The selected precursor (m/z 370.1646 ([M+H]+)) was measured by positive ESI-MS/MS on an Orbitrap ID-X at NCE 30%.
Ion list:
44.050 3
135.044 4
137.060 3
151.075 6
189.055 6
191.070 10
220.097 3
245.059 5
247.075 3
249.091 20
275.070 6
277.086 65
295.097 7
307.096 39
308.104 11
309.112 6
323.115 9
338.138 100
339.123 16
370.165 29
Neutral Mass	369.1576
Precursor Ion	C21H24NO5+
Fragments	338.138 C20H20NO4+; 307.096 C19H15O4+; 277.086 C18H13O3+
Formula	C21H23NO5
Class	Benzazepines
Groups	phenol, methoxy, tertiary amine, benzene ring
Smiles	COc1cc2c(cc1O)C1(OC)Cc3ccc4c(c3C1N(C)CC2)OCO4
Name	Fumaritridine
